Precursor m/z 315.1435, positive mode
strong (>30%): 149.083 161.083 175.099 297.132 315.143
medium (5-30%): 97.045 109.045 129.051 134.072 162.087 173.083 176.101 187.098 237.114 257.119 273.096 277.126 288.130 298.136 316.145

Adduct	[M+H]+
Candidate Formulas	C14H17F3N4O (+2.5 ppm), C12H23FO8 (-4.7 ppm), C9H20F2N6O2S (+8.2 ppm); 41 CHNOPSFCl formulas within 10 ppm
Formula	C14H17F3N4O
Fragments	297.132 C14H16F3N4+, 149.083 C7H9N4+, 134.072 C7H8N3+
Smiles	Cc1nnc(N2CCCC(O)(C(F)(F)F)CC2)c(C#N)c1C
Instrument	Bruker timsTOF Pro 2
Collision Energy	40 eV
Ccs	165.3
